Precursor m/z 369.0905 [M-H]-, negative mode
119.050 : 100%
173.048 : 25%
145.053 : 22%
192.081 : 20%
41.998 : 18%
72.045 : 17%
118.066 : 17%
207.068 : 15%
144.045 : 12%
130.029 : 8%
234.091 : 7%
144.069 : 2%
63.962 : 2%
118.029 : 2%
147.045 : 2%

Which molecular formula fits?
C19H18N2O4S
Substructures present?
amide, sulfonamide, benzene ring
Record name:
Parecoxib
Structure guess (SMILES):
CCC(=O)NS(=O)(=O)c1ccc(-c2c(-c3ccccc3)noc2C)cc1
Which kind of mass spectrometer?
Orbitrap ID-X
CE:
NCE 60
